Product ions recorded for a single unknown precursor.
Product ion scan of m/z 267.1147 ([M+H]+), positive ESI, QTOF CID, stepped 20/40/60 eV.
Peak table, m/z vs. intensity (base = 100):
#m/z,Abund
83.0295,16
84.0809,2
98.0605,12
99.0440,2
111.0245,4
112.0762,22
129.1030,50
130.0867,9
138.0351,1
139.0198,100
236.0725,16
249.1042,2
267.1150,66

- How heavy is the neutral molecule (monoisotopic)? 266.1067
- Elemental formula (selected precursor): C13H16FN2O3+
- Propose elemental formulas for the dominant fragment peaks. 236.0725 C12H11FNO3+, 139.0198 C7H4FO2+, 129.1030 C6H13N2O+, 112.0762 C6H10NO+, 111.0245 C6H4FO+, 98.0605 C5H8NO+, 83.0295 C5H4F+
- Annotation, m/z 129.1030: C6H13N2O+
- Determine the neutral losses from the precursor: CH5N (methylamine) to 236.0725
- Deduce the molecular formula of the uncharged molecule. C13H15FN2O3
- DBE: 7
- What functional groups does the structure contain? amide, lactam, phenol, benzene ring, aryl fluoride
- Top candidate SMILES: CN1CC(NC(=O)c2c(O)cccc2F)CCC1=O
- Identify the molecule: 2-fluoro-6-hydroxy-N-(1-methyl-6-oxopiperidin-3-yl)benzamide
